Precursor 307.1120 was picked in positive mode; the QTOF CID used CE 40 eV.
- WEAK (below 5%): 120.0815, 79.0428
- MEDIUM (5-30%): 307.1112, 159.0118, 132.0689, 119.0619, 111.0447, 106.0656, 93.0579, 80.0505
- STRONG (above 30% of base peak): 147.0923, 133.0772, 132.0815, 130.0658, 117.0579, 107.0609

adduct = [M+H]+
formula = C15H18N2O3S
precursor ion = C15H19N2O3S+
fragments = 133.0772 C8H9N2+; 132.0815 C9H10N+; 130.0658 C9H8N+; 117.0579 C8H7N+; 107.0609 C6H7N2+
smiles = c1(C)cc(S(=O)(=O)NC(c2cccnc2)C2CC2)c(C)o1
